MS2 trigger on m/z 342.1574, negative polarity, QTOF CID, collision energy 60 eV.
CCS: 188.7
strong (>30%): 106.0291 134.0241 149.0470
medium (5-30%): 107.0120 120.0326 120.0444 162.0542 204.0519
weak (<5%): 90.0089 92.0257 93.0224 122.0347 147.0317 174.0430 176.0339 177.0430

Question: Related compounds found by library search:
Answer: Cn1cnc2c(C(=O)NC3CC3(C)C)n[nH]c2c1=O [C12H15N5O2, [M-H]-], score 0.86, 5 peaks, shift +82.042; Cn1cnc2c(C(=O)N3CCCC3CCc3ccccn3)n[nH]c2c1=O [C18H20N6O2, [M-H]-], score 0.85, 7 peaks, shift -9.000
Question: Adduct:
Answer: [M-H]-
Question: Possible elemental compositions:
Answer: C9H23ClFN9O2 (-0.1 ppm), C17H21N5O3 (+0.7 ppm), C17H26FNO3S (+8.5 ppm); 43 CHNOPSFCl formulas within 10 ppm
Question: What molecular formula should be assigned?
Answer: C17H21N5O3
Question: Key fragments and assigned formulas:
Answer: 204.0519 C8H6N5O2-; 149.0470 C6H5N4O-; 120.0444 C7H6NO-; 107.0120 C6H3O2-; 106.0291 C6H4NO-
Question: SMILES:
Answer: Cn1cnc2c(C(=O)N3CC4(CCC4)C3C3CCCO3)n[nH]c2c1=O
